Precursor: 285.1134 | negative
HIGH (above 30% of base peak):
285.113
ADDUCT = [M+Cl]-
CANDIDATE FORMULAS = C9H19FN4O3 (-0.5 ppm), C10H23N2O3P (-2.5 ppm), C11H23ClN2O2 (-3.2 ppm), C12H18N4O2 (+4.1 ppm)
FORMULA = C12H18N4O2
INSTRUMENT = Orbitrap ID-X
COLLISION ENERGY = NCE 15
